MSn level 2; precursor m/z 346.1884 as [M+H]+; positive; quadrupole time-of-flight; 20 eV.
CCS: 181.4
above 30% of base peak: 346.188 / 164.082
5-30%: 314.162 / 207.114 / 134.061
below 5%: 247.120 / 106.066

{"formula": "C17H23N5O3", "rdbe": "9", "smiles": "N1(C(=O)c2cncc(CC)c2)CC(OC)CC1c1n[nH]c(=O)n1CC"}
